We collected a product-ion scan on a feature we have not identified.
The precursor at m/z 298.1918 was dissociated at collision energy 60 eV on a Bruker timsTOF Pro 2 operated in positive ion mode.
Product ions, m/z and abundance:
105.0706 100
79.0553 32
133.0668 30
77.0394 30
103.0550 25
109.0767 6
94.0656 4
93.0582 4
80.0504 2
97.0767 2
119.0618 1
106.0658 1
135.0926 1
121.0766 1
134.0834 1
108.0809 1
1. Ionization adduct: [M+H]+
2. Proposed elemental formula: C18H23N3O
3. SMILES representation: Cc1ccc(C(=O)N2CCCC2c2c(C)n[nH]c2C)c(C)c1
